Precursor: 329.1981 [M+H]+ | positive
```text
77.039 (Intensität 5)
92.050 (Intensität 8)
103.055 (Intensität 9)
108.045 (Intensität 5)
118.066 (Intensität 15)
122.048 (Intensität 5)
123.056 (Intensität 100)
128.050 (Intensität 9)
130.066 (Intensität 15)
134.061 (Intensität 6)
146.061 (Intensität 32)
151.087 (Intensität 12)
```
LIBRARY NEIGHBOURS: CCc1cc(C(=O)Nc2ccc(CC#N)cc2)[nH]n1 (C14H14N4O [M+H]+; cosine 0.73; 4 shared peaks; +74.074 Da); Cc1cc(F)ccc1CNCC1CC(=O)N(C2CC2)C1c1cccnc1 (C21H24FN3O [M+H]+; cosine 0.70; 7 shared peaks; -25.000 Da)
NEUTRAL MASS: 328.1899
FORMULA: C18H24N4O2
SMILES: CCn1nc(C)c(C(=O)N2CCC(c3cccnc3OC)C2)c1C
INSTRUMENT: Bruker timsTOF Pro 2
COLLISION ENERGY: 60 eV
CCS: 181.5
